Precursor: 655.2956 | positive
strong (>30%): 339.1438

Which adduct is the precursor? [2M+Na]+
Which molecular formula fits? C16H20N4O3
Instrument: Bruker timsTOF Pro 2
Collision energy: stepped 20/40/60 eV
CCS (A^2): 249.0
